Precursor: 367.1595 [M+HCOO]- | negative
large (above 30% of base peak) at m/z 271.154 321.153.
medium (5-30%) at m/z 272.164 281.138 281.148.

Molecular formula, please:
C16H20F2N4O
State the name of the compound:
N-tert-butyl-4-({[1-(difluoromethyl)-1H-imidazol-2-yl]methyl}amino)benzamide
Give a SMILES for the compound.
CC(C)(C)NC(=O)c1ccc(NCc2nccn2C(F)F)cc1
Which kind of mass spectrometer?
Bruker timsTOF Pro 2
Collision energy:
20 eV
Collision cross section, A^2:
192.3
